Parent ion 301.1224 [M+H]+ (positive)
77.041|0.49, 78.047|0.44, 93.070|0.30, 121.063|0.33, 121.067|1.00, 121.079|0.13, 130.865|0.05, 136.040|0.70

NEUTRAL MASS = 300.1144
FORMULA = C13H20N2O4S
FRAGMENTS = 136.040 C7H6NO2+, 121.063 C8H9O+, 93.070 C7H9+, 78.047 C6H6+
RDBE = 5
SMILES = CC(C)(NS(C)(=O)=O)C(=O)NC1CCCc2occc21
NAME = 2-methanesulfonamido-2-methyl-N-(4,5,6,7-tetrahydro-1-benzofuran-4-yl)propanamide
INSTRUMENT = Bruker timsTOF Pro 2
COLLISION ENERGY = 40 eV
CCS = 186.7
